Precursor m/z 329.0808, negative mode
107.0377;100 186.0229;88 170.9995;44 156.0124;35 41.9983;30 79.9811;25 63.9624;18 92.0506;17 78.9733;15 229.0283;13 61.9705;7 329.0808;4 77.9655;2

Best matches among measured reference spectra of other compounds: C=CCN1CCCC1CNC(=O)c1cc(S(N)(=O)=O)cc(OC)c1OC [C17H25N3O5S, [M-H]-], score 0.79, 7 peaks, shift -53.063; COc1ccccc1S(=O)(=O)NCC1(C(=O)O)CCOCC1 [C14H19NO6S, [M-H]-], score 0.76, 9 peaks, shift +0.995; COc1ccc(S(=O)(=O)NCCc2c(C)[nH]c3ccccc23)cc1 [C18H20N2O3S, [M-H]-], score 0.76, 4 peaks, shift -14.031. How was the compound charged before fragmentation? [M-H]-. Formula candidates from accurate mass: C7H16F5N4O3P (+0.2 ppm), C13H18N2O6S (-1.5 ppm), C11H15ClF4N4O (+3.1 ppm), C17H10N6O2 (+4.7 ppm); 41 CHNOPSFCl formulas within 5 ppm. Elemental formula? C13H18N2O6S. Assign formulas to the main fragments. 186.0229 C7H8NO3S-, 170.9995 C6H5NO3S-, 107.0377 C6H5NO-. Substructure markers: 41.9983 = cyanate. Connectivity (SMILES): COc1ccc(S(=O)(=O)NC(C)(C)CC(=O)O)cc1C(N)=O. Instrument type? Orbitrap ID-X, MSn scans merged into one pseudo-MS2. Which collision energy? stepped or merged NCE 20/30/40/60.
